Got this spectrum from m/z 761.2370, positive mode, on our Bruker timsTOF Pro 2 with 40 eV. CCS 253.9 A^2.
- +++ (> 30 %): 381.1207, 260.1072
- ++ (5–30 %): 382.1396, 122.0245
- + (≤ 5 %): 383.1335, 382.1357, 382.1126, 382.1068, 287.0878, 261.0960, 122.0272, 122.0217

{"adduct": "[2M+H]+", "formula": "C16H20N4O5S", "precursor_ion": "C32H41N8O10S2+", "smiles": "Cc1noc(C)c1S(=O)(=O)N1CCCN(C(=O)c2ccc(O)nc2)CC1"}
